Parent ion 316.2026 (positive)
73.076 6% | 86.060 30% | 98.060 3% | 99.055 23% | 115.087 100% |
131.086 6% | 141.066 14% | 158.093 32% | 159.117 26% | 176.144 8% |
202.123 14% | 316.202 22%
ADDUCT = [M+H]+
CANDIDATE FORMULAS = C11H25N9S (-0.1 ppm), C18H25N3O2 (+2.1 ppm), C11H22FN9O (+6.9 ppm), C15H29N3O2S (-8.6 ppm), C13H23F2N7 (-9.4 ppm); 18 CHNOPSFCl formulas within 10 ppm
FORMULA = C18H25N3O2
PRECURSOR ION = C18H26N3O2+
FRAGMENTS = 159.117 C12H15+; 158.093 C6H12N3O2+; 115.087 C5H11N2O+; 99.055 C4H7N2O+; 86.060 C4H8NO+
SMILES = Cc1ccc(C2(CNC(=O)N3CCNC(=O)CC3)CC2)c(C)c1
INSTRUMENT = Bruker timsTOF Pro 2
COLLISION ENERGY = 20 eV
CCS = 177.1
